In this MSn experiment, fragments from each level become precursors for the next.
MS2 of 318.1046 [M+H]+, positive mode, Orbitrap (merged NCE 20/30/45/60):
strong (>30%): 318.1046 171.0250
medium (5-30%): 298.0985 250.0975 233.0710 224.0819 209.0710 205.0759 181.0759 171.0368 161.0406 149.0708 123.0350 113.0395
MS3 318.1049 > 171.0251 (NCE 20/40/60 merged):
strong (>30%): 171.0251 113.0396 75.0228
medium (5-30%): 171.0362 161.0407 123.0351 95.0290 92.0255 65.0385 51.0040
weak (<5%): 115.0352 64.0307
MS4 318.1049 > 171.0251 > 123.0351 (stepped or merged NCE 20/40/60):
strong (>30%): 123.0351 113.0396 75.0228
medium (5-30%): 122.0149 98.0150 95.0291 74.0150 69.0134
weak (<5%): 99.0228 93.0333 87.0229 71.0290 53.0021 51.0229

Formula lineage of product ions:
C16H14F2N3O2+ -(C8H9N3)-> C8H5F2O2+
Q: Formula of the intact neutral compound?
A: C16H13F2N3O2
Q: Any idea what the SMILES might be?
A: Cc1[nH]nc2cc(NC(=O)c3cccc(OC(F)F)c3)ccc12
